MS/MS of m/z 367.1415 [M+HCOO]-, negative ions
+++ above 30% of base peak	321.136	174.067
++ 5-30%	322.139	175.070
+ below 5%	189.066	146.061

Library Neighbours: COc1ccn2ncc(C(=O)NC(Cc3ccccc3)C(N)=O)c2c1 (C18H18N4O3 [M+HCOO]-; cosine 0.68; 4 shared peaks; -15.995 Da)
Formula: C18H18N4O2
Fragments: 321.136 C18H17N4O2-; 174.067 C9H8N3O-; 146.061 C9H8NO-
Smiles: N#Cc1ccc(CNC(=O)NCCc2cccc(C(N)=O)c2)cc1
Instrument: Bruker timsTOF Pro 2
Collision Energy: stepped 20/40/60 eV
Ccs: 187.5
